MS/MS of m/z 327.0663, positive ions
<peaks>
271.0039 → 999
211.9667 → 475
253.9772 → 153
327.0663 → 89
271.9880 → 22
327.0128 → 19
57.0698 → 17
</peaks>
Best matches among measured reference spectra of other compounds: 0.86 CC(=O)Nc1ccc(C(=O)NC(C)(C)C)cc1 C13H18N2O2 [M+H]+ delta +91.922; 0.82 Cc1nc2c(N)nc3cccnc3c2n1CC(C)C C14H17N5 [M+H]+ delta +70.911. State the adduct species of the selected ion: [M+H]+. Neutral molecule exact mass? 326.0589. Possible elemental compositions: C15H16Cl2N2O2 (+0.4 ppm), C16H13F3O2S (+0.6 ppm), C14H16ClN2O3P (+1.0 ppm), C10H19Cl2F3N2S (-2.4 ppm); 50 CHNOPSFCl formulas within 5 ppm. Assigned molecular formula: C15H16Cl2N2O2. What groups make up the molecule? amide; benzene ring; aryl chloride. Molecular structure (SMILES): Cc1onc(-c2c(Cl)cccc2Cl)c1C(=O)NC(C)(C)C. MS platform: Orbitrap ID-X. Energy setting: NCE 20%.
